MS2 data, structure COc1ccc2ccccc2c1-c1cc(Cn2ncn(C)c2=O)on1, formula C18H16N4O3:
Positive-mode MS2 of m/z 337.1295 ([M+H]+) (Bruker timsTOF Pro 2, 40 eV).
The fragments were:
strong (>30%): 236.060 210.095 [C14H12NO+] 208.065 195.070 192.082 [C14H10N+] 182.060 [C12H8NO+] 126.067 112.051 [C4H6N3O+]
medium (5-30%): 210.056 [C13H8NO2+] 208.079 [C14H10NO+] 206.059 194.063 [C13H8NO+] 181.088 [C13H11N+] 168.083 [C12H10N+] 167.073 [C12H9N+] 167.069
CCS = 179.3
